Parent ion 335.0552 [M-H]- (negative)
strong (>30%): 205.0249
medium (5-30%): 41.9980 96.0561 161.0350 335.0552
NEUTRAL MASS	336.0625
CANDIDATE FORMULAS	C14H13ClN4O4 (-0.2 ppm), C20H13FO2S (+1.3 ppm), C8H16F3N4O3PS (-2.4 ppm), C9H22Cl2N4OS2 (+3.8 ppm), C15H9ClN8 (-4.1 ppm); 57 CHNOPSFCl formulas within 5 ppm
FORMULA	C14H13ClN4O4
FRAGMENTS	205.0249 C9H5N2O4-, 161.0350 C8H5N2O2-, 41.9980 CNO-
SMILES	Cc1nn(C)c(C(=O)NNC(=O)c2ccc3c(c2)OCO3)c1Cl
INSTRUMENT	Orbitrap ID-X
COLLISION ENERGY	NCE 30%
